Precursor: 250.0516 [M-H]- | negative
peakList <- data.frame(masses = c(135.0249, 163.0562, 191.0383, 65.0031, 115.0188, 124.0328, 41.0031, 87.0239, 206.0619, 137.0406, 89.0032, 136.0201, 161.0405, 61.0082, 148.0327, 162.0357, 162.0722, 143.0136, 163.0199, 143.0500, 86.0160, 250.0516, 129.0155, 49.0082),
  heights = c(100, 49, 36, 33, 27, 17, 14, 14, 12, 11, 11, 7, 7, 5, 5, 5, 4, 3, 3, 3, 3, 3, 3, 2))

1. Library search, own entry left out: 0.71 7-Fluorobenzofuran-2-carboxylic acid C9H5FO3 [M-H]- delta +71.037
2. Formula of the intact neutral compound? C12H10FNO4
3. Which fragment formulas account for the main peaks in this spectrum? 191.0383 C10H6FNO2-; 135.0249 C8H4FO-; 115.0188 C8H3O-
4. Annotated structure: CC(NC(=O)c1cc2cc(F)ccc2o1)C(=O)O
5. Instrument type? Orbitrap ID-X, MSn scans merged into one pseudo-MS2
6. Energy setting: stepped or merged NCE 20/30/40/60
